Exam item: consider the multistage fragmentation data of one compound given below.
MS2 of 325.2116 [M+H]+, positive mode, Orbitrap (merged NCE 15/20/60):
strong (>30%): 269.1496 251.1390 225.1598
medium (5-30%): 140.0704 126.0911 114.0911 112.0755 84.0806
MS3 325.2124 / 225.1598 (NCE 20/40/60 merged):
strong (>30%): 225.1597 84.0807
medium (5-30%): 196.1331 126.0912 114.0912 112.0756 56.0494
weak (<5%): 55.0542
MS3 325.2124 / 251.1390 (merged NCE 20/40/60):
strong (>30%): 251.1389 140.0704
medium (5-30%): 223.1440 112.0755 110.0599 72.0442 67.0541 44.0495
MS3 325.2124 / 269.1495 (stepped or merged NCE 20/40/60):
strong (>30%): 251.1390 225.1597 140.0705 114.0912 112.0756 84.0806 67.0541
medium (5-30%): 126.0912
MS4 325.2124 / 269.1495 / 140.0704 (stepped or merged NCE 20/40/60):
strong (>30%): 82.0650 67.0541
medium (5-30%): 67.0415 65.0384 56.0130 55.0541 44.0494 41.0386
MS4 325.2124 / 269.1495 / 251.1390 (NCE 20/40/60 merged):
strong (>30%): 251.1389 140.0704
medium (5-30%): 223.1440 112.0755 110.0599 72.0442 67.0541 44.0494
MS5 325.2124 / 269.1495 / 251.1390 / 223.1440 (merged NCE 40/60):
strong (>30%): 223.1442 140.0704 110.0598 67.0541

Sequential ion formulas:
C17H29N2O4+, minus C5H8O2 gives C12H21N2O2+
C17H29N2O4+, minus C4H10O gives C13H19N2O3+
C17H29N2O4+, minus C4H8 gives C13H21N2O4+, minus C6H11NO2 gives C7H10NO2+
C17H29N2O4+, minus C4H8 gives C13H21N2O4+, minus H2O gives C13H19N2O3+, minus CO gives C12H19N2O2+
Formula	C17H28N2O4
Smiles	CC(C)(C)OC(=O)N1CCCC(C(=O)N2CC3COCC3C2)C1
